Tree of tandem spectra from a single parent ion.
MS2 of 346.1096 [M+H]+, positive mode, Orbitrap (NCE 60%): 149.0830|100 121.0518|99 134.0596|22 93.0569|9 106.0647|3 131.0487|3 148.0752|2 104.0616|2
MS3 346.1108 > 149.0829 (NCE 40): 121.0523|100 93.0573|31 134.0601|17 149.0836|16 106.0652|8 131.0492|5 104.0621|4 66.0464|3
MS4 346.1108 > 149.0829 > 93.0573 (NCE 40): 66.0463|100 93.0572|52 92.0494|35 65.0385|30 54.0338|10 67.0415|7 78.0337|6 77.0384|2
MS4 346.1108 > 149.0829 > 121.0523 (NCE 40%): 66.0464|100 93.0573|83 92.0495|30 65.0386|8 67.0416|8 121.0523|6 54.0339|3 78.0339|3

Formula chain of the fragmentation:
C18H20NO4S+ -(C9H9O3S)-> C9H11NO+ -(C3H4O)-> C6H7N+
C18H20NO4S+ -(C9H9O3S)-> C9H11NO+ -(C2H4)-> C7H7NO+
Q: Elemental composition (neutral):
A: C18H19NO4S
Q: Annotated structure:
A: O=S(=O)(Nc1cccc2c1OCCC2)c1ccc2c(c1)CCCO2
